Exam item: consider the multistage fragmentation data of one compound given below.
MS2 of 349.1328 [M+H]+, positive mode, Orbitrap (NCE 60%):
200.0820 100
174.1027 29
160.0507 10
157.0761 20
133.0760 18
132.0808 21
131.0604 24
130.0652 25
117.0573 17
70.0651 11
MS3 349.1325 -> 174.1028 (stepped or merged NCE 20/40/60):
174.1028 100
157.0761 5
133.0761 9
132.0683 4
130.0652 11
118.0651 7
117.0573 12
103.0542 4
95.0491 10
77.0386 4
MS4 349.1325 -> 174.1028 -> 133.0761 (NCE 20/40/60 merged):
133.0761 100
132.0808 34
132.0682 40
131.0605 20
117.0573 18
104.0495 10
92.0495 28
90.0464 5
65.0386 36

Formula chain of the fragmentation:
C16H21N4O3S+ -(C6H9NO3S)-> C10H12N3+ -(C2H3N)-> C8H9N2+
Q: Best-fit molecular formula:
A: C16H20N4O3S
Q: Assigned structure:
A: c1c(NC(=O)NC2(C)CCS(=O)(=O)C2)nn(-c2ccccc2)c1C
